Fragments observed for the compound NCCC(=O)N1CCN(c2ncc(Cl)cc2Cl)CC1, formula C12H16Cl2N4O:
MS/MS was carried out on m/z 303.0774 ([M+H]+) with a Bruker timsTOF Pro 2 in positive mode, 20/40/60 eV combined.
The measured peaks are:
145.9566/125[C5H2Cl2N+] 188.9988/942[C7H7Cl2N2+] 215.0144/114[C9H9Cl2N2+] 216.0104/97[C8H8Cl2N3+] 232.0412/543[C9H12Cl2N3+] 274.0514/108[C11H14Cl2N3O+] 286.0515/999[C12H14Cl2N3O+] 303.0783/579[C12H17Cl2N4O+]
Collision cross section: 173.9
